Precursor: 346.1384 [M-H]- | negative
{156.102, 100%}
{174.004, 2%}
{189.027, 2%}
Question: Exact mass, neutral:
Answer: 347.1457
Question: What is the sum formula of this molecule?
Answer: C15H20F3N3O3
Question: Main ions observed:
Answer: 156.102 C8H14NO2-
Question: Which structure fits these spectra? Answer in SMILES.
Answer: Cn1cc(CC(=O)N2CCCC(CCC(=O)O)C2)c(C(F)(F)F)n1
Question: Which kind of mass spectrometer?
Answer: Orbitrap ID-X
Question: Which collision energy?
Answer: 45% (normalized)
